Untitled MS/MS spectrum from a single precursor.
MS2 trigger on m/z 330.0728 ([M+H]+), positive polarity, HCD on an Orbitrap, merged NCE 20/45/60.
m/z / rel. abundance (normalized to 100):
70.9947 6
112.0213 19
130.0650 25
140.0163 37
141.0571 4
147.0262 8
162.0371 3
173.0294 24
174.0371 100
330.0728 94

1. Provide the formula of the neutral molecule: C16H15N3OS2
2. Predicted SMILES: Cc1nc(C)c(C(=O)NCc2cccnc2-c2cccs2)s1
